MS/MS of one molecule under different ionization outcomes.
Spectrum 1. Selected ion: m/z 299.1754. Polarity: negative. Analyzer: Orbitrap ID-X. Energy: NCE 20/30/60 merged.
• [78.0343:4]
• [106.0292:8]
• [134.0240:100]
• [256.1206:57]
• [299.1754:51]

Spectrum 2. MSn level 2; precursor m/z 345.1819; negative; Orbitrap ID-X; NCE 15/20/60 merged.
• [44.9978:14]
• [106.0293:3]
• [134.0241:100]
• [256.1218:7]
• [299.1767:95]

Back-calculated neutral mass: 300.1827 from 299.1754 as [M-H]-, 300.1837 from 345.1819 as [M+HCOO]-.
formula: C18H24N2O2
fragments: from the [M+HCOO]- precursor, 299.1767 C18H23N2O2-, 256.1218 C15H16N2O2-, 134.0241 C7H4NO2-
smiles: CC(C)Oc1ccc(NC(=O)C(C(C)C)n2cccc2)cc1
